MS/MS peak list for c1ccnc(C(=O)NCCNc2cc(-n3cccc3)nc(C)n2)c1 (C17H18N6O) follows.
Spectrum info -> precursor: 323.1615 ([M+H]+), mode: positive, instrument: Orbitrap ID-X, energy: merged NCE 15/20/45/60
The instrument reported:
m_z:44.0495; int:2; annotation:C2H6N+,
m_z:68.0494; int:3; annotation:C4H6N+,
m_z:96.0444; int:23,
m_z:105.0447; int:20; annotation:C6H5N2+,
m_z:117.0447; int:12; annotation:C7H5N2+,
m_z:124.0393; int:18,
m_z:134.0714; int:4; annotation:C7H8N3+,
m_z:149.0710; int:45; annotation:C8H9N2O+,
m_z:160.0870; int:3; annotation:C9H10N3+,
m_z:175.0980; int:25; annotation:C9H11N4+,
m_z:201.1136; int:61; annotation:C11H13N4+,
m_z:305.1510; int:35; annotation:C17H17N6+,
m_z:323.1615; int:100; annotation:C17H19N6O+
